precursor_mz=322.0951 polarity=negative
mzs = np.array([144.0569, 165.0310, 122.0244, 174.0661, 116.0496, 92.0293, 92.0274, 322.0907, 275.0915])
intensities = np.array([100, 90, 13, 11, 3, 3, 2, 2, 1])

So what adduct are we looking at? [M-H]-
Empirical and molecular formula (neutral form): C16H13N5O3
SMILES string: O=C(NCc1nc(-c2ccccc2)n[nH]1)c1cccc([N+](=O)[O-])c1
Instrument: Bruker timsTOF Pro 2
Energy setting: 40 eV
Collision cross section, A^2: 180.3
